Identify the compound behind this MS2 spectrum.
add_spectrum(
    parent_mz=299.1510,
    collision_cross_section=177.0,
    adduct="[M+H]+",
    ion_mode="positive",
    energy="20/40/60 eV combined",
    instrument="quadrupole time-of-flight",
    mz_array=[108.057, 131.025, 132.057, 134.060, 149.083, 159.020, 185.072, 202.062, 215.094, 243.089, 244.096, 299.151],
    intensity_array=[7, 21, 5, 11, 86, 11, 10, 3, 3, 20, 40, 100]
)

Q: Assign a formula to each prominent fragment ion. 244.096 C12H12N4O2+; 243.089 C12H11N4O2+; 185.072 C11H9N2O+; 159.020 C8H3N2O2+; 149.083 C7H9N4+; 132.057 C7H6N3+; 131.025 C7H3N2O+; 108.057 C5H6N3+
Top-ranked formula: C16H18N4O2
Anyone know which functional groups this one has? tertiary amine, aniline nitrogen, nitrile, piperazine, furan
What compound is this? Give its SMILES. C=C(C)CN1CCN(c2oc(-c3ccco3)nc2C#N)CC1
Which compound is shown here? 2-(furan-2-yl)-5-[4-(2-methylprop-2-en-1-yl)piperazin-1-yl]-1,3-oxazole-4-carbonitrile
